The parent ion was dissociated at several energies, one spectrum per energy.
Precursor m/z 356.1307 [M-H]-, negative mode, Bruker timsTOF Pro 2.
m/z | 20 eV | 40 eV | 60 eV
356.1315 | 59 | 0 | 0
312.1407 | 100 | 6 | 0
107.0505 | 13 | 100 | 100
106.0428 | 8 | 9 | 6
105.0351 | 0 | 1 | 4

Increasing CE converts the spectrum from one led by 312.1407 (C19H19FNO2-) to one led by 107.0505 (C7H7O-).
1. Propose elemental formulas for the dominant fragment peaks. 312.1407 C19H19FNO2-; 107.0505 C7H7O-
2. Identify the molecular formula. C20H20FNO4
3. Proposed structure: Cc1ccc(OC2CCN(C(=O)c3ccc(C(=O)O)cc3F)CC2)cc1
